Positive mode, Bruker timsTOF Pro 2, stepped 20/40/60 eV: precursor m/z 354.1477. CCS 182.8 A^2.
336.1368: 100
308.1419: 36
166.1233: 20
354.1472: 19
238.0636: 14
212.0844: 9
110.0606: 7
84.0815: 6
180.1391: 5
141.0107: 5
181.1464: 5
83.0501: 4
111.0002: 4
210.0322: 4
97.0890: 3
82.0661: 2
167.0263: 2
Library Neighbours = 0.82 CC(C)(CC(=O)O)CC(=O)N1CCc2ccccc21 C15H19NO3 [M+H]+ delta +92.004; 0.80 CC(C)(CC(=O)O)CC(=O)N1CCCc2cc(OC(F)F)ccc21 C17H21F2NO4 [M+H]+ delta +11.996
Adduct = [M+H]+
Formula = C18H24ClNO4
Smiles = CC(C)(CC(=O)O)CC(=O)N1CCC(Oc2ccccc2Cl)CC1
